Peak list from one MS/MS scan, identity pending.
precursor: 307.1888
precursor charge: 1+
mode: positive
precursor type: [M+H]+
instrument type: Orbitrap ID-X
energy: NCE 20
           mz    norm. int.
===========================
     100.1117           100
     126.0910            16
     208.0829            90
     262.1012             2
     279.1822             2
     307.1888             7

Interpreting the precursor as [M+H]+ gives M = 307.1888 - 1.0073, i.e. 306.1815 Da.
7 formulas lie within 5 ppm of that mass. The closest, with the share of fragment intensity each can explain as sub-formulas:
C11H23FN6O3 -0.1 ppm, 1%
C19H27FS -0.7 ppm, 0%
C14H22N6O2 +3.6 ppm, 44%
The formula C14H22N6O2 best accounts for the observed fragments, at +3.6 ppm and RDBE 7.
MS2 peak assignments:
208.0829 C8H10N5O2+, loss of C6H13N
126.0910 C7H12NO+, loss of C7H11N5O
100.1117 C6H14N+, loss of C8H9N5O2
Annotation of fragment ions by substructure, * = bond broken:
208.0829 *C(=O)Nc1n[nH]nc1C(=O)N1CCCC1
126.0910 *C(=O)N1CCCCCC1
100.1117 *N1CCCCCC1
Our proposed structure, O=C(Nc1n[nH]nc1C(=O)N1CCCC1)N1CCCCCC1, matches the formula C14H22N6O2.
